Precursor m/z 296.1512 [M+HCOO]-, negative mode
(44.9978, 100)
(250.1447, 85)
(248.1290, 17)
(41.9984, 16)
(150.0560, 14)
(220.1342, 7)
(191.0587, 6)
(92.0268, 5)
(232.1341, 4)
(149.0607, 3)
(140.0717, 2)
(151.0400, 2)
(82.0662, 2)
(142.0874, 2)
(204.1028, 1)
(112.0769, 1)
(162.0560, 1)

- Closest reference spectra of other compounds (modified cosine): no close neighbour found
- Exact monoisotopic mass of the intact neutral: 251.1521
- Formulas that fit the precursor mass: C7H21N7OS (+0.7 ppm), C11H22FNO4 (-1.2 ppm), C14H21NO3 (+3.4 ppm), C12H23F2NS (+4.3 ppm)
- Which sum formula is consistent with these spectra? C14H21NO3
- Elemental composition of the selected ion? C15H22NO5-
- Losses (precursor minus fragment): CH2O2 (formic acid from the adduct) to 250.1447
- Best-matching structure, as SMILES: COc1cccc(C(=O)NC(CO)CC(C)C)c1
- Instrument: Orbitrap ID-X, MSn scans merged into one pseudo-MS2
- Which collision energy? NCE 15/20/40/60 merged
